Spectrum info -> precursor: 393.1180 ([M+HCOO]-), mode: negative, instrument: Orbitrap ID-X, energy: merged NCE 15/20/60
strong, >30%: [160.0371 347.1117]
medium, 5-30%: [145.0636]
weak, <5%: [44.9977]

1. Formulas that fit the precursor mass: C17H15F3N4O (0.0 ppm), C13H21ClN4O5 (-0.7 ppm), C14H16N6O5 (+4.5 ppm); 46 CHNOPSFCl formulas within 5 ppm
2. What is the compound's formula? C17H15F3N4O
3. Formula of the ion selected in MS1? C18H16F3N4O3-
4. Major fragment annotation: 347.1117 C17H14F3N4O-
5. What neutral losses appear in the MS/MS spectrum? CH2O2 (formic acid from the adduct) to 347.1117
6. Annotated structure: c1cc(NC(=O)Nc2cccc(C(F)(F)F)c2)cc2nc(C)n(C)c12
